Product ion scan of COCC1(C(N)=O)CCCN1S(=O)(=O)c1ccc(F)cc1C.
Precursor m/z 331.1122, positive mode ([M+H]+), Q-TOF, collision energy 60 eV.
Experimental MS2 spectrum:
80.0497	63
81.0450	126
82.0651	65
83.0292	296
89.0387	33
98.0600	38
109.0452	999
114.0915	43
CCS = 166.0
